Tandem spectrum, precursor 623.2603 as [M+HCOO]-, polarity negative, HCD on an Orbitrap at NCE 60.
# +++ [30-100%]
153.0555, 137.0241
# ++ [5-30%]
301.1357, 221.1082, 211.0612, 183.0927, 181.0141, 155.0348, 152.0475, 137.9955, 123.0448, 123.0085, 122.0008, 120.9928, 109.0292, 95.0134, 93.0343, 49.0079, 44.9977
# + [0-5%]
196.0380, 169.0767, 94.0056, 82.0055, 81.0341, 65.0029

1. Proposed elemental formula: C32H38N2O8
2. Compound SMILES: COC(=O)C1C2CC3c4[nH]c5ccccc5c4CCN3CC2CC(OC(=O)c2cc(OC)c(OC)c(OC)c2)C1OC
3. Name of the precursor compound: Deserpidine
4. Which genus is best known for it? Rauvolfia
